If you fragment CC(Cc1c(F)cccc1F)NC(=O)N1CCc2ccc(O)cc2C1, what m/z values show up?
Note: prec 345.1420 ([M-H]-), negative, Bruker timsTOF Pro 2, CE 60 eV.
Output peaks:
119.051,100% C8H7O-
121.066,4% C8H9O-
127.037,4% C7H5F2-
144.045,3% C9H6NO-
145.054,3% C9H7NO-
146.061,6% C9H8NO-
148.077,64% C9H10NO-
CCS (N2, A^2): 173.6
